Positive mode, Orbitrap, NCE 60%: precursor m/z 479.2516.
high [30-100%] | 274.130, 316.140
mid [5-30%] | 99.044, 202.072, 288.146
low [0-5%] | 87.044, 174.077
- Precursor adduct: [M+H]+
- So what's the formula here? C24H30N8O3
- Substructures: amide; aniline nitrogen; pyridine; piperidine; piperazine
- SMILES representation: O=C(CCc1nnc2ccc(N3CCC4(CC3)OCCO4)nn12)N1CCN(c2ccccn2)CC1
